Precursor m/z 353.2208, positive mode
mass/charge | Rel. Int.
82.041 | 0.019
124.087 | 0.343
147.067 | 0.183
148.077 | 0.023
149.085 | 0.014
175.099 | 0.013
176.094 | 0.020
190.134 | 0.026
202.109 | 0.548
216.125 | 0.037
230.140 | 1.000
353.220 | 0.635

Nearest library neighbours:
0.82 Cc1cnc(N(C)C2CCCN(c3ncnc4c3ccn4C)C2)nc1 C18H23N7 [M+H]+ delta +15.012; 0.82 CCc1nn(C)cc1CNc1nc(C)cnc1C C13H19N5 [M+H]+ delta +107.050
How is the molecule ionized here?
[M+H]+
Write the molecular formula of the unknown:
C18H24N8
Suggested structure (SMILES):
Cc1nc(N2CCCCC2c2nnc3n2CCCC3)c2cnn(C)c2n1
Instrument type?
Bruker timsTOF Pro 2
Which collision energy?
stepped 20/40/60 eV
